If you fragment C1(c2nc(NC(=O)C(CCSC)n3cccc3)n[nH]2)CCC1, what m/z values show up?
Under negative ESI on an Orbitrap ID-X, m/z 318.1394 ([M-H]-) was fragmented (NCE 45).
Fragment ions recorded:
> 30 % at m/z 163.0616 242.1036 270.1349.
5–30 % at m/z 46.9955 66.0343 109.0513 135.0305 137.0824 145.0511 173.0824.
≤ 5 % at m/z 175.0616 290.1071.
